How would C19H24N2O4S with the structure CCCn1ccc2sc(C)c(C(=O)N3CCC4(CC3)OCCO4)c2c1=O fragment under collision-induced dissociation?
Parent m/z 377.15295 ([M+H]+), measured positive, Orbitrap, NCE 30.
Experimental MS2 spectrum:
83.04886 (66, C5H7O+), 127.07513 (8, C7H11O2+), 234.05848 (100, C12H12NO2S+), 251.08500 (74, C12H15N2O2S+), 252.06891 (72), 263.08503 (56, C13H15N2O2S+), 377.15309 (9, C19H25N2O4S+)
